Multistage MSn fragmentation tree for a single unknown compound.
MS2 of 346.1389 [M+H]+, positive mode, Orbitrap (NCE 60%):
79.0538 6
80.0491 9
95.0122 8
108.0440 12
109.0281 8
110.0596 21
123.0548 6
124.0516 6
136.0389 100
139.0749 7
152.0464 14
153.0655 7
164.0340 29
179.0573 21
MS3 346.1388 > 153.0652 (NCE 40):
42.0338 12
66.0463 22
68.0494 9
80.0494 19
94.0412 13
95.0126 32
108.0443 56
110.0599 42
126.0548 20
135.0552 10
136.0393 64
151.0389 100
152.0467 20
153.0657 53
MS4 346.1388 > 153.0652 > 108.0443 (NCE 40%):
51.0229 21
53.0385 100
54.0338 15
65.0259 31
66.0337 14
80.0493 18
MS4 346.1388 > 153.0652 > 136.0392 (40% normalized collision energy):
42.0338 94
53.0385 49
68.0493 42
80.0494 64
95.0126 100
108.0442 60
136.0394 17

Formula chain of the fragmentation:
C17H20N3O5+ -(C10H11NO3)-> C7H9N2O2+ -(CH3NO)-> C6H6NO+
C17H20N3O5+ -(C10H11NO3)-> C7H9N2O2+ -(H3N)-> C7H6NO2+
Molecular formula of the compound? C17H19N3O5
Proposed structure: COc1cc(OC)c(OC)cc1C=NNC(=O)c1ccc(=O)n(C)c1
